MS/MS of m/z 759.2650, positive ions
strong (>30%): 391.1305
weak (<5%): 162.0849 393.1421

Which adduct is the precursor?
[2M+Na]+
Candidate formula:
C18H17FN6O2
Which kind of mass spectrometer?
Bruker timsTOF Pro 2
Energy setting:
60 eV
Collision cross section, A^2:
260.8
